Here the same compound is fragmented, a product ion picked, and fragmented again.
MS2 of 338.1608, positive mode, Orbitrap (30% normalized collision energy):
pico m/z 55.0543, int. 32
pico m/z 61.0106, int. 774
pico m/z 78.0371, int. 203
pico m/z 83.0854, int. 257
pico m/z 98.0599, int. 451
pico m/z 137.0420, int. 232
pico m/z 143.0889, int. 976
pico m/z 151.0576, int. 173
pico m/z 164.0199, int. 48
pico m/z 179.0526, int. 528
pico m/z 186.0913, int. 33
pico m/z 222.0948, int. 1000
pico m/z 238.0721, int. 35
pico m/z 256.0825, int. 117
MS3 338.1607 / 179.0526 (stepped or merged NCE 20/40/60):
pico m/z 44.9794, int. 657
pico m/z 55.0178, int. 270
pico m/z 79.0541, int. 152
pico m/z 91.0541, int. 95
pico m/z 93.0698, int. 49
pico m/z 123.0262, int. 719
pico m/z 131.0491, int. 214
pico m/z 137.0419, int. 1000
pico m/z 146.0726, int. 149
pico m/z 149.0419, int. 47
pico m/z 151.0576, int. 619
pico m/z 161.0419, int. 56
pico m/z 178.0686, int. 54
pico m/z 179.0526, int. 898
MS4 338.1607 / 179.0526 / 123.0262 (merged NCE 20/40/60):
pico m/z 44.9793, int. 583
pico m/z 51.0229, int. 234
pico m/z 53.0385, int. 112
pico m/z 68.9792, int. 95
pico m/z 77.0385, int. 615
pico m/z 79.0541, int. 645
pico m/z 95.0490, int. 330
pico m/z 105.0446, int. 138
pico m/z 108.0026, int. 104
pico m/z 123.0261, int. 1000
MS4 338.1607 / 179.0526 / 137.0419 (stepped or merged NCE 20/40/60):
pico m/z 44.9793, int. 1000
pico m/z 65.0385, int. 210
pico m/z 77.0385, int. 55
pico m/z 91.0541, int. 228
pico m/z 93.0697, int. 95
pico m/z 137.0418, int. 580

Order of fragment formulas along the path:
C18H28NOS2+, minus C8H17NS gives C10H11OS+, minus C3H4O gives C7H7S+
C18H28NOS2+, minus C8H17NS gives C10H11OS+, minus C2H2O gives C8H9S+
- Give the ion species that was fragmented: [M+H]+
- Which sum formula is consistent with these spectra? C18H27NOS2
- What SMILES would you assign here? C(CC(=O)NCCSC1CCCCC1)Sc1ccc(C)cc1
